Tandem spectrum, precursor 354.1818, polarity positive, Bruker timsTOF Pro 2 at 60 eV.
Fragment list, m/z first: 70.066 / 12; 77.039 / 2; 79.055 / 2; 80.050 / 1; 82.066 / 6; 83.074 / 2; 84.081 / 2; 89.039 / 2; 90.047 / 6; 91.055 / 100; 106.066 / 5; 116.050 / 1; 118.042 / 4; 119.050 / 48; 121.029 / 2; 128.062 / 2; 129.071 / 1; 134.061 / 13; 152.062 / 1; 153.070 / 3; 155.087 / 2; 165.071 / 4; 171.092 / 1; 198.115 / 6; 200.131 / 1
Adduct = [M+H]+
Formula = C20H23N3O3
Groups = amide, primary amine, benzene ring, pyrrolidine
Name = 2-({3-[2-(aminomethyl)pyrrolidine-1-carbonyl]phenyl}methoxy)benzamide
Smiles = NCC1CCCN1C(=O)c1cccc(COc2ccccc2C(N)=O)c1
